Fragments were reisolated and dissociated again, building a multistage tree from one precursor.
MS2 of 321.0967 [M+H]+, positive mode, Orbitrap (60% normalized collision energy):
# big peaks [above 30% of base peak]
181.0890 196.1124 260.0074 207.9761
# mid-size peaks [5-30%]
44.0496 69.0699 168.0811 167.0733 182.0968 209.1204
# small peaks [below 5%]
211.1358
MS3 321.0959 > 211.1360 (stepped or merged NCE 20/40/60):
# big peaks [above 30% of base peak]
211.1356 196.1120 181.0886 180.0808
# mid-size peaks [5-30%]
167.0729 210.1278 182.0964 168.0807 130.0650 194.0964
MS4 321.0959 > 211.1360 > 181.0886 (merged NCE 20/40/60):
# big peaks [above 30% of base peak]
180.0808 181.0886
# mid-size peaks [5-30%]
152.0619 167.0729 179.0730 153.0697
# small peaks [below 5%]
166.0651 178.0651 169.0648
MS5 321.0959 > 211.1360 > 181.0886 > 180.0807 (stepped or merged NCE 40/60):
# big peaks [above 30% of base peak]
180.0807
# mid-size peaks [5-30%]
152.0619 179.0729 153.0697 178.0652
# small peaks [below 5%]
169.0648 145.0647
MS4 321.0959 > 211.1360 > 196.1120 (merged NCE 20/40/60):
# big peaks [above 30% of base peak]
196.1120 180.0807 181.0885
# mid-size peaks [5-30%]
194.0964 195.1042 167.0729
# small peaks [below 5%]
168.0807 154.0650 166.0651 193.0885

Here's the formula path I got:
C16H22BrN2+ -(CH5BrN)-> C15H17N+ -(C2H6)-> C13H11N+ -(H)-> C13H10N+
C16H22BrN2+ -(CH5BrN)-> C15H17N+ -(CH3)-> C14H14N+
Candidate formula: C16H21BrN2. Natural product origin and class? Alkaloids; Tryptophan alkaloids. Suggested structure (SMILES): C=CC(C)(C)c1[nH]c2cc(Br)ccc2c1CCNC. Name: desformylflustrabromine. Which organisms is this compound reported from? Flustra foliacea.
